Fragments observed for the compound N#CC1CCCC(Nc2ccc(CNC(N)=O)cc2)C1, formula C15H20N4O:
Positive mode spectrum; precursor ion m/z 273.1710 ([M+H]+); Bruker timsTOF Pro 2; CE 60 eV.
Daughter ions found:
+++ (above 30% of base peak): m/z 132.082 [C9H10N+]; 106.066 [C7H8N+]; 91.055 [C7H7+]; 117.058 [C8H7N+]; 144.082 [C10H10N+]; 118.064 [C8H8N+]; 130.066 [C9H8N+]; 77.039 [C6H5+]
++ (5-30%): m/z 79.056 [C6H7+]; 146.095 [C10H12N+]; 131.073 [C9H9N+]; 159.091 [C10H11N2+]
Ion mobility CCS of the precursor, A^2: 163.6
